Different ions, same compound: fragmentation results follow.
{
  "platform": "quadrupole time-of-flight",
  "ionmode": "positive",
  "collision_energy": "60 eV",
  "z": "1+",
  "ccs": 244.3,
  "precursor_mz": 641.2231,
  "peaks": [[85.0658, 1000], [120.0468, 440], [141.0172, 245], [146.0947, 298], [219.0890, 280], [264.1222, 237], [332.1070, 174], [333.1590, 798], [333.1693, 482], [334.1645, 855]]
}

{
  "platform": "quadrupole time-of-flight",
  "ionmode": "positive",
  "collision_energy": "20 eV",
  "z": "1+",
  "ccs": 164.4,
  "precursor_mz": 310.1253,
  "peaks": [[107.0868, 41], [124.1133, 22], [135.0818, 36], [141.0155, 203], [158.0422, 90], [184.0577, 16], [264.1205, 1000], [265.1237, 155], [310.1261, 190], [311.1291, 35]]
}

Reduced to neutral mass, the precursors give 309.1169 from 641.2231 as [2M+Na]+, 309.1180 from 310.1253 as [M+H]+.
1. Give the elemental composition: C16H17F2NO3
2. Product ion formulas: from the [M+H]+ precursor, 264.1205 C15H16F2NO+; 158.0422 C7H6F2NO+; 141.0155 C7H3F2O+
3. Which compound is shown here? 1-(2,3-difluorobenzoyl)-octahydro-1H-indole-2-carboxylic acid
4. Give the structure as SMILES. O=C(O)C1CC2CCCCC2N1C(=O)c1cccc(F)c1F
